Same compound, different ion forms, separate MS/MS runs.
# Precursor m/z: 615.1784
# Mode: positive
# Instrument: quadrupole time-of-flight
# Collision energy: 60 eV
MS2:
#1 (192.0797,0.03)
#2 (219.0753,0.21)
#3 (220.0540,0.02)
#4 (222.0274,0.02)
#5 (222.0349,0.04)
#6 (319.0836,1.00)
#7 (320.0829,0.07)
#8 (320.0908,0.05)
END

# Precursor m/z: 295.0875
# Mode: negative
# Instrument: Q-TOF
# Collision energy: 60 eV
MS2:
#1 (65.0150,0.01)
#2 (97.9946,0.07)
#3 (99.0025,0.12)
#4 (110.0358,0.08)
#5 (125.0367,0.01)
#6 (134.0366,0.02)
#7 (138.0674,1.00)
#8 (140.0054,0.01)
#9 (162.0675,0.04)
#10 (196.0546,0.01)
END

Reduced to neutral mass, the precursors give 296.0946 from 615.1784 as [2M+Na]+; 296.0948 from 295.0875 as [M-H]-.
formula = C12H16N4O3S
fragments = from the [2M+Na]+ precursor, 319.0836 C12H16N4NaO3S+
smiles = CC(=O)NCC(=O)N1CCCC1C(=O)Nc1nccs1
